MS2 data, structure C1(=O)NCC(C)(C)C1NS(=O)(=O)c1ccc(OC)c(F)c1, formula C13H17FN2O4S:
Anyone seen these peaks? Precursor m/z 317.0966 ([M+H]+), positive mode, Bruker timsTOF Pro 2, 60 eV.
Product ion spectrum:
m/z  intensidad
74.0165  96
75.0237  289
77.0394  321
82.0222  104
95.0299  1000
97.0455  90
107.0132  82
110.0170  763
125.0403  149
141.0353  224
145.0131  77
173.0069  199
CCS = 169.4
